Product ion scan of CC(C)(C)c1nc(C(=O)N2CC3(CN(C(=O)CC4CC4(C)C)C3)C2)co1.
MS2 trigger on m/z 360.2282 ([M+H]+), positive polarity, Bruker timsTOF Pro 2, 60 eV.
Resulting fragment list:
80.050 3 C5H6N+
81.059 3 C5H7N+
82.067 21 C5H8N+
95.025 2 C4H3N2O+
96.009 100 C4H2NO2+
96.081 4 C6H10N+
106.066 2 C7H8N+
109.053 2 C6H7NO+
124.077 4 C7H10NO+
151.087 2 C8H11N2O+
152.071 40 C8H10NO2+
221.129 3 C12H17N2O2+
